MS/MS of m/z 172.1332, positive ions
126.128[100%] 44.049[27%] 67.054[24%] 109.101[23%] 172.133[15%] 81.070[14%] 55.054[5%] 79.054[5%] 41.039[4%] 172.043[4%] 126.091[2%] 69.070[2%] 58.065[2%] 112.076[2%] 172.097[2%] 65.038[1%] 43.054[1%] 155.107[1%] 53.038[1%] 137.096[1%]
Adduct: [M+H]+
Candidate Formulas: C9H17NO2 (0.0 ppm)
Formula: C9H17NO2
Neutral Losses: CH2O2 (formic acid (or H2O + CO)) to 126.128
Smiles: CC(N)(C(=O)O)C1CCCCC1
Instrument: Orbitrap ID-X, MSn scans merged into one pseudo-MS2
Collision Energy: merged NCE 20/30/40/60
